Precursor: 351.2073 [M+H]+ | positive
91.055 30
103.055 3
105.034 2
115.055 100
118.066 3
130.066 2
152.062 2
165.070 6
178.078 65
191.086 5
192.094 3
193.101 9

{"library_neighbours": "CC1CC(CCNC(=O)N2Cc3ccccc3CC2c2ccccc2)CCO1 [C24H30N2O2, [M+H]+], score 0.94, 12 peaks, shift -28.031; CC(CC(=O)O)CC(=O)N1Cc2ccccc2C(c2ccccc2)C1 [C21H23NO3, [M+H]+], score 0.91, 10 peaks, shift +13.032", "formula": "C22H26N2O2", "precursor_ion": "C22H27N2O2+", "groups": "urea, benzene ring", "smiles": "O=C(NCCC1CCOC1)N1Cc2ccccc2CC1c1ccccc1", "name": "N-[2-(oxolan-3-yl)ethyl]-3-phenyl-1,2,3,4-tetrahydroisoquinoline-2-carboxamide", "instrument": "Bruker timsTOF Pro 2", "collision_energy": "60 eV", "ccs": "183.3"}
